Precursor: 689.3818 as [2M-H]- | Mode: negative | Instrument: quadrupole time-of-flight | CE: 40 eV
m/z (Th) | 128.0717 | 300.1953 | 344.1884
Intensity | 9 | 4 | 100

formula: C20H27NO4
groups: carboxylic acid; amide; benzene ring; pyrrolidine
name: 1-{3-[3-(cyclopentyloxy)phenyl]propanoyl}-3-methylpyrrolidine-3-carboxylic acid
smiles: CC1(C(=O)O)CCN(C(=O)CCc2cccc(OC3CCCC3)c2)C1
